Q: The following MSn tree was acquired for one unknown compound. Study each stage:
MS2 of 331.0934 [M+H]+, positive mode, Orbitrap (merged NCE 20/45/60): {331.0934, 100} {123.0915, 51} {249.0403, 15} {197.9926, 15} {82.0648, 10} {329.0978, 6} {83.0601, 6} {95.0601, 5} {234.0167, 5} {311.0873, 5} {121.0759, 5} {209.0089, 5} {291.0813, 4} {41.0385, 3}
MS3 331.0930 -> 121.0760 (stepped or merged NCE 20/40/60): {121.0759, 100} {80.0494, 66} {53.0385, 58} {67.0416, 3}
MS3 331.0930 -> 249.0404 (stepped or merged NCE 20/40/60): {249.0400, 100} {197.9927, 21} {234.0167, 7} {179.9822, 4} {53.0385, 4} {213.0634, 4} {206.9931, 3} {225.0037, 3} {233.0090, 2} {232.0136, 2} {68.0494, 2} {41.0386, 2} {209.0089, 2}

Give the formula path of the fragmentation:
C14H15ClF3N4+ -(C7H6ClF3N2)-> C7H9N2+
C14H15ClF3N4+ -(C4H6N2)-> C10H9ClF3N2+
MolecularFormula: C14H14ClF3N4. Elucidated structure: c1nc(N2CC(Cn3ccnc3C)C2)c(Cl)cc1C(F)(F)F.
